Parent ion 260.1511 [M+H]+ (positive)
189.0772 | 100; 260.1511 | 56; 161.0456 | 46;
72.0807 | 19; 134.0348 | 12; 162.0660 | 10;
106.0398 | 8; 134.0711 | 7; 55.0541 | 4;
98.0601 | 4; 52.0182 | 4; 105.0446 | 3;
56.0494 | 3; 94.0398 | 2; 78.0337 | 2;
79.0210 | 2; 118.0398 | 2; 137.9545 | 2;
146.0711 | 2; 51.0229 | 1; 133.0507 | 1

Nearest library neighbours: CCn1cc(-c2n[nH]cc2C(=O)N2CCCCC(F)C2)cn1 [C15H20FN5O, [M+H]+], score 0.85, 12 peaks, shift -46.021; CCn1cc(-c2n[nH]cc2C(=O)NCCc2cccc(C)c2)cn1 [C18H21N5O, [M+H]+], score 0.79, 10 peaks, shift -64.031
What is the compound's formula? C13H17N5O
Peak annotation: 189.0772 C9H9N4O+, 161.0456 C7H5N4O+, 72.0807 C4H10N+
Proposed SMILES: C(=O)(c1cn[nH]c1-c1cnn(CC)c1)N1CCCC1
Instrument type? Orbitrap ID-X, MSn scans merged into one pseudo-MS2
Energy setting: NCE 20/30/40/60 merged
